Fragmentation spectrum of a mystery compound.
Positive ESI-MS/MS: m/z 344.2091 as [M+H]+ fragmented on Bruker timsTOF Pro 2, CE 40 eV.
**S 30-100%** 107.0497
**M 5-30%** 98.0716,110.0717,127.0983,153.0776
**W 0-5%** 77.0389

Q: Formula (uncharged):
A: C18H25N5O2
Q: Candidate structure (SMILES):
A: CCn1cnnc1CNC(=O)NCc1ccc(OC2CCCC2)cc1
